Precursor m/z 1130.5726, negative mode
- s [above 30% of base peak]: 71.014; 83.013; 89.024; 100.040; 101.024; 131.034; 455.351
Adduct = [M+HCOO]-
Formula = C54H87NO21
Precursor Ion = C55H88NO23-
Fragments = 131.034 C5H7O4-; 101.024 C4H5O3-; 100.040 C4H6NO2-; 89.024 C3H5O3-; 83.013 C4H3O2-; 71.014 C3H3O2-
Class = Terpene glycosides
Smiles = CC(=O)NC1C(OC2CCC3(C)C(CCC4(C)C3CC=C3C5CC(C)(C)CCC5(C(=O)OC5OC(CO)C(O)C(O)C5O)CCC34C)C2(C)C)OC(COC2OCC(O)C(O)C2OC2OCC(O)C(O)C2O)C(O)C1O
Instrument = Orbitrap ID-X
Collision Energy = merged NCE 15/20/60
